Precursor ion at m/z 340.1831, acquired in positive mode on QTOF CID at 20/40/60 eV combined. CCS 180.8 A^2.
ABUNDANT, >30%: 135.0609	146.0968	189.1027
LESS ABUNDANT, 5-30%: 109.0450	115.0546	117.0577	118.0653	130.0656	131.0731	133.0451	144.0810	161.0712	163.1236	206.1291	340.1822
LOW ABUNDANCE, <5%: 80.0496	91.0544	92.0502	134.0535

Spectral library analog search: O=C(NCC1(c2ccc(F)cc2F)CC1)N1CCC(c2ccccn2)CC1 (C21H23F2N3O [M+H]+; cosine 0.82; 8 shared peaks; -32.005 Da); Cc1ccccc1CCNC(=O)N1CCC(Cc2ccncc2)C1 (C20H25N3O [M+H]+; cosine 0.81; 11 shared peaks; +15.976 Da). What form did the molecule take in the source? [M+H]+. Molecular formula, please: C20H22FN3O. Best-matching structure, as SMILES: O=C(NCC1(c2ccccn2)CCC1)NC1CCc2cc(F)ccc21.
